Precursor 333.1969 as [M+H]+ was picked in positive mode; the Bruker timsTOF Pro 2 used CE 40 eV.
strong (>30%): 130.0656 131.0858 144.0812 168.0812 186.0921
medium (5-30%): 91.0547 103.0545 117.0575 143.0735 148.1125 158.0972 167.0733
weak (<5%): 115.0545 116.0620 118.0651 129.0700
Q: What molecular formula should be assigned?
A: C22H24N2O
Q: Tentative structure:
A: O=C(CCCc1c[nH]c2ccccc12)NCC1(c2ccccc2)CC1
Q: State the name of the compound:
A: 4-(1H-indol-3-yl)-N-[(1-phenylcyclopropyl)methyl]butanamide
